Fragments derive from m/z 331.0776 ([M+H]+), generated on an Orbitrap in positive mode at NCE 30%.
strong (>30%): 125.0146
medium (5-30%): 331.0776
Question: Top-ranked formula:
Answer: C16H15ClN4S
Question: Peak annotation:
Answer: 125.0146 C7H6Cl+
Question: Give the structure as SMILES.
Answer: Cc1cc(C)n(-c2nccnc2SCc2ccc(Cl)cc2)n1
Question: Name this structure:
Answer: 2-{[(4-chlorophenyl)methyl]sulfanyl}-3-(3,5-dimethyl-1H-pyrazol-1-yl)pyrazine
